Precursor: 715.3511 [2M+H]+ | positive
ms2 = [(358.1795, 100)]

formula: C17H20FN7O
instrument: Bruker timsTOF Pro 2
collision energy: 40 eV
ccs: 255.3
